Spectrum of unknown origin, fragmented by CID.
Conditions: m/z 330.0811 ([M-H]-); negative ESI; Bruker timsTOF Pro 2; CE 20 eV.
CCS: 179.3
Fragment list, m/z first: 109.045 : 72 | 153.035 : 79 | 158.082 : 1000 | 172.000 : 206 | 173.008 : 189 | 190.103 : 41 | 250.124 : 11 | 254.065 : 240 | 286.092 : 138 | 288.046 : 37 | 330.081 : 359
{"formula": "C14H18FNO5S", "smiles": "OC(=O)C1(COC)CCCN1S(=O)(=O)Cc1cccc(F)c1", "name": "1-[(3-fluorophenyl)methanesulfonyl]-2-(methoxymethyl)pyrrolidine-2-carboxylic acid"}
